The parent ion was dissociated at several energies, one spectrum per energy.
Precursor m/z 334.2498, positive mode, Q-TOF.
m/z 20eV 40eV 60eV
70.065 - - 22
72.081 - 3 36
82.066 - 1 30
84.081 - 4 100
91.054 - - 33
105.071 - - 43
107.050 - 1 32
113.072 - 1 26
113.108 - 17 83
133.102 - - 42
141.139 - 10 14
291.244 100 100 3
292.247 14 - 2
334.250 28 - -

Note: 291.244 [C18H31N2O+] is the top peak at low CE, replaced by 84.081 [C5H10N+] once the energy is high.
Adduct	[M+H]+
Formula	C19H31N3O2
Smiles	N1(CCCOc2cccc(C(C)(C)C)c2)CCCN(C(N)=O)CC1
